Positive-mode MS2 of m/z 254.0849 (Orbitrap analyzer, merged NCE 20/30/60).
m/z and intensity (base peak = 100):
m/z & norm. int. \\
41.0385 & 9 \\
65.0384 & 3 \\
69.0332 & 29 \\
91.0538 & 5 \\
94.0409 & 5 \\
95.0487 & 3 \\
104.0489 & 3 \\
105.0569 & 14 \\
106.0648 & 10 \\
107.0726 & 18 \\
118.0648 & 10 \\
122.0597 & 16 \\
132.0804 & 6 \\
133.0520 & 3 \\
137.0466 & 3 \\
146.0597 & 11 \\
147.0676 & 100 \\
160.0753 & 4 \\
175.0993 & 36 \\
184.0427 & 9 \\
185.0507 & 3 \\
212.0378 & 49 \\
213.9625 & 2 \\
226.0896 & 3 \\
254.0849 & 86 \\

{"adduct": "[M+H]+", "precursor_ion": "C12H16NO3S+", "formula": "C12H15NO3S", "rdbe": "6", "groups": "amide, benzene ring", "smiles": "CN(C(=O)C1CC1)c1ccc(S(C)(=O)=O)cc1"}
